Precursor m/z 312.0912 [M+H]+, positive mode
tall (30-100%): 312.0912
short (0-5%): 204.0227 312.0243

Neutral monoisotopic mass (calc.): 311.0841
Possible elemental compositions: C15H13N5OS (-0.5 ppm), C14H15ClFN3O2 (+0.8 ppm), C11H16ClF2N3O3 (-2.9 ppm), C14H17NO5S (+3.8 ppm), C12H20ClFNO3P (-4.5 ppm); 26 CHNOPSFCl formulas within 5 ppm
Elemental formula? C15H13N5OS
Connectivity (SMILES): Cc1ncnc(C(=O)Nc2nc(-c3ccccn3)cs2)c1C
MS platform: Orbitrap ID-X
CE: NCE 15%
